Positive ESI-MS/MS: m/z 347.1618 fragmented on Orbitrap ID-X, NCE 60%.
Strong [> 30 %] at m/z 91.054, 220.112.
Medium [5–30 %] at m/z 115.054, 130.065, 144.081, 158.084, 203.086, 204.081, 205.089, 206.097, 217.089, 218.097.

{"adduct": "[M+H]+", "formula": "C19H18N6O", "name": "EiM08-18158", "smiles": "O=C(NCCc1c[nH]c2ccccc12)C(c1ccccc1)n1cnnn1"}
